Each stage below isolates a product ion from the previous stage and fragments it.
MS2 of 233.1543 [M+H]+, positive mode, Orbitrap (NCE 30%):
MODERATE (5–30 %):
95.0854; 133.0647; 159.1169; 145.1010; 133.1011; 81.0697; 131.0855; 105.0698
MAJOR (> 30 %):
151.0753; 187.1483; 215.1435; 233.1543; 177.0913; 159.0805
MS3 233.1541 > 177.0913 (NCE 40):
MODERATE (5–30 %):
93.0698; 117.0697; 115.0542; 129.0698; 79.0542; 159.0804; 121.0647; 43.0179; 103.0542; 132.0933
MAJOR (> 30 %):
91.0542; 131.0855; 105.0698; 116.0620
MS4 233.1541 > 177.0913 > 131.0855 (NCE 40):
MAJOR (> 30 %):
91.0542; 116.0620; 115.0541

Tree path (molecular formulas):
C15H21O2+ -(C4H8)-> C11H13O2+ -(CH2O2)-> C10H11+
Question: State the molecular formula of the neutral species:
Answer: C15H20O2
Question: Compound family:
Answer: Terpene lactones
Question: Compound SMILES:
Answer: C=C1CCCC2(C)CC3OC(=O)C(C)=C3CC12
Question: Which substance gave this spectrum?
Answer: Atractylenolide II
